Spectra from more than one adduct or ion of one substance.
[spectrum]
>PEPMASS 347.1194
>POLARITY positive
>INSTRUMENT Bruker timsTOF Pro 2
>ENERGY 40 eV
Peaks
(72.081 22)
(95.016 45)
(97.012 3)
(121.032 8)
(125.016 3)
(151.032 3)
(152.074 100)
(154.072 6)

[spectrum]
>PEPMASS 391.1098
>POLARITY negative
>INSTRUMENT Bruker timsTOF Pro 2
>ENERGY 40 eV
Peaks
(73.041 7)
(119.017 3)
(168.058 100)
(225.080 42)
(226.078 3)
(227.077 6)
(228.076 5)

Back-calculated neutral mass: 346.1121 from 347.1194 as [M+H]+, 346.1116 from 391.1098 as [M+HCOO]-.
Formula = C15H23ClN2O3S
Fragments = from the [M+HCOO]- precursor, 225.080 C11H14ClN2O-, 168.058 C9H11ClN-, 119.017 C4H7O2S-, 73.041 C2H5N2O-
Smiles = CC(CS(C)(=O)=O)N(C)C(=O)NCCCc1ccc(Cl)cc1
